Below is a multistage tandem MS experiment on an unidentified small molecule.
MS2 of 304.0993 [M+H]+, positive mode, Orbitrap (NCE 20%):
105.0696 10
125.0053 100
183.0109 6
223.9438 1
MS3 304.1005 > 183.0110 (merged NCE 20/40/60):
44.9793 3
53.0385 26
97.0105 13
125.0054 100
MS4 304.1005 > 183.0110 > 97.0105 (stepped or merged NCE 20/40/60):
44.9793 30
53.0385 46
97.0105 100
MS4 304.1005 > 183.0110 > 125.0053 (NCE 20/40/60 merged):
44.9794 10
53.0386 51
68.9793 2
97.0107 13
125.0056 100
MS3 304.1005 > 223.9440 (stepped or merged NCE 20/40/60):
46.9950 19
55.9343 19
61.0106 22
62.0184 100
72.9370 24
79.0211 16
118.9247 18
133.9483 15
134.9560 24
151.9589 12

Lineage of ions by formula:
C16H18NO3S+ -(C8H11N)-> C8H7O3S+ -(C3H2O3)-> C5H5S+
C16H18NO3S+ -(C8H11N)-> C8H7O3S+ -(C2H2O2)-> C6H5OS+
Molecular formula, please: C16H17NO3S. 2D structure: Cc1cccc(CNC(=O)COC(=O)c2ccc(C)s2)c1.
